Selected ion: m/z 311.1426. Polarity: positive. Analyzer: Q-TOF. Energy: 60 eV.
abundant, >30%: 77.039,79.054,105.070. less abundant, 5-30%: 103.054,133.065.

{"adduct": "[M+H]+", "formula": "C15H22N2O3S", "groups": "amide, sulfonamide, benzene ring, pyrrolidine", "smiles": "CNS(=O)(=O)CC1CCCN1C(=O)c1ccc(C)c(C)c1"}
